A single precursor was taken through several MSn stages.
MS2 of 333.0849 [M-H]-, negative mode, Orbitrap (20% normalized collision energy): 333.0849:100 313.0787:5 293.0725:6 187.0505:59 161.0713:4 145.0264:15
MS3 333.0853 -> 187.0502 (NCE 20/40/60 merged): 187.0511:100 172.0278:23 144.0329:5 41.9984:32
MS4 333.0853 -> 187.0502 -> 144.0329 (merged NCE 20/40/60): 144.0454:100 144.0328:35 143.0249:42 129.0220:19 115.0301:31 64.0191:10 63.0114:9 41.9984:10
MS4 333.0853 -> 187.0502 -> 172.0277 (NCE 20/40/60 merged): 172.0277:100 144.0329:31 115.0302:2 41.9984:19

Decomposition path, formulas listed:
C17H12F3N2O2- -(C7H5F3)-> C10H7N2O2- -(C2H3O)-> C8H4N2O-
C17H12F3N2O2- -(C7H5F3)-> C10H7N2O2- -(CH3)-> C9H4N2O2-
FORMULA	C17H13F3N2O2
SMILES	CN1C(=O)Cc2cc(NC(=O)c3ccccc3C(F)(F)F)ccc21
